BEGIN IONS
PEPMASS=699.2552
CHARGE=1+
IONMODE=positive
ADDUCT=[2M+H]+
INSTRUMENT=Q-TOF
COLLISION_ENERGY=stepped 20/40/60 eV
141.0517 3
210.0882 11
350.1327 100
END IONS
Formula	C17H17F2N3O3
Precursor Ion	C34H35F4N6O6+
